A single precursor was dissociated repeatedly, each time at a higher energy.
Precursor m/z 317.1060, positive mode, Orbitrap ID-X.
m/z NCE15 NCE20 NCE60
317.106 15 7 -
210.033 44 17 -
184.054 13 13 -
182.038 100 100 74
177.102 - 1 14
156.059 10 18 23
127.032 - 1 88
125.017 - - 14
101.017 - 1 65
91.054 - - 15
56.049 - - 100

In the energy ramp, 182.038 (C7H8N3OS+) starts as the base peak and 56.049 (C3H6N+) ends as it.
So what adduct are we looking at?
[M+H]+
Peak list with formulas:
210.033 C8H8N3O2S+, 184.054 C7H10N3OS+, 182.038 C7H8N3OS+, 177.102 C10H13N2O+, 156.059 C6H10N3S+, 127.032 C5H7N2S+, 125.017 C5H5N2S+, 101.017 C3H5N2S+
Which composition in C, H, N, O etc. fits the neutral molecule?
C15H16N4O2S
Proposed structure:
c1cccc(C)c1NC(=O)N1CCN(c2nccs2)C(=O)C1
